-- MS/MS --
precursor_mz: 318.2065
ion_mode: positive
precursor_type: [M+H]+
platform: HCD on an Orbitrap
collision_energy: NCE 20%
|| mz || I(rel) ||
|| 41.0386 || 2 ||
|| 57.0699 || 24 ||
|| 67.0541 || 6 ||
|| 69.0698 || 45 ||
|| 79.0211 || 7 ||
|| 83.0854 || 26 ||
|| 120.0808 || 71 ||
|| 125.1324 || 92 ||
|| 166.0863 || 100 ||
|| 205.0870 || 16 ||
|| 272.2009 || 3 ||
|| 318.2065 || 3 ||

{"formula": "C19H27NO3", "smiles": "CC(C)C1CCC(C(=O)NC(Cc2ccccc2)C(=O)O)CC1", "name": "nateglinide"}
